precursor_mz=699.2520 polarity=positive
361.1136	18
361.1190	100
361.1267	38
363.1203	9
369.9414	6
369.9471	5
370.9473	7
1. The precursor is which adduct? [2M+Na]+
2. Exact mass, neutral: 338.1300
3. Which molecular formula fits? C16H22N2O4S
4. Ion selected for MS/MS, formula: C32H44N4NaO8S2+
5. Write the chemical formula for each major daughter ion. 361.1190 C16H22N2NaO4S+
6. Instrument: Bruker timsTOF Pro 2
7. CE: 40 eV
